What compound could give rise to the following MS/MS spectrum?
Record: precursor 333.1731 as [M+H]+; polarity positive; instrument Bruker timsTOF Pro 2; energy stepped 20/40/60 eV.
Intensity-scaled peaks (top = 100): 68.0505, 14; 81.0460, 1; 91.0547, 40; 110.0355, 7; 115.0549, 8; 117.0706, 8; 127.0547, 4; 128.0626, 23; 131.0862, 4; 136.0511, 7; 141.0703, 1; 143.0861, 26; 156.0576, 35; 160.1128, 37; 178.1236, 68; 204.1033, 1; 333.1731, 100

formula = C17H21FN4O2
smiles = C(CF)n1ccc(NC(=O)N2CC(O)C(Cc3ccccc3)C2)n1
name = rac-(3R,4S)-3-benzyl-N-[1-(2-fluoroethyl)-1H-pyrazol-3-yl]-4-hydroxypyrrolidine-1-carboxamide
